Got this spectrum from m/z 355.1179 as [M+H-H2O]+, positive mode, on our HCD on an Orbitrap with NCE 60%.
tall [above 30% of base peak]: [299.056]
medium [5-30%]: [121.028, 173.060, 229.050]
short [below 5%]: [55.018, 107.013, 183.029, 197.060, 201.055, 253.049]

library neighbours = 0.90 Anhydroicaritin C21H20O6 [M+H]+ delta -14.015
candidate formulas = C15H17N8O2P (-0.1 ppm), C20H20O7 (+0.8 ppm), C18H25FO3S2 (-4.6 ppm); 60 CHNOPSFCl formulas within 5 ppm
formula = C20H20O7
precursor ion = C20H19O6+
fragments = 299.056 C16H11O6+, 229.050 C13H9O4+
class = Flavonoids / Flavones
np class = Shikimates and Phenylpropanoids / Flavonoids
name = Noricaritin
smiles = CC(C)(O)CCc1c(O)cc(O)c2c(=O)c(O)c(-c3ccc(O)cc3)oc12
main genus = Vicia
